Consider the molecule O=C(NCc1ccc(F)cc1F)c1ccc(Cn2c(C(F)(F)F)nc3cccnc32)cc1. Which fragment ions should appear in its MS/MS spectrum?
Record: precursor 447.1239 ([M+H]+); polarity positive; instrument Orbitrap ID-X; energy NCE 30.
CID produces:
447.124 52 C22H16F5N4O+
304.069 25 C15H9F3N3O+
260.088 999 C15H12F2NO+
232.093 95 C14H12F2N+
142.046 65 C7H6F2N+
127.035 42 C7H5F2+
91.054 236 C7H7+
